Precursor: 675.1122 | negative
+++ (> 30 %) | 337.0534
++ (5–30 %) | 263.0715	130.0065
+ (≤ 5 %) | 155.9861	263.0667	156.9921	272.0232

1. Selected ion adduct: [2M-H]-
2. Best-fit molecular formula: C14H15ClN4O2S
3. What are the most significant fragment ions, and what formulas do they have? 337.0534 C14H14ClN4O2S-
4. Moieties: amide, thioether, benzene ring, aryl chloride
5. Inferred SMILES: O=C(CSc1n[nH]c(=O)[nH]1)NC1CC(c2cccc(Cl)c2)C1
6. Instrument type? Bruker timsTOF Pro 2
7. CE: 40 eV
8. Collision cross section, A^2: 247.4
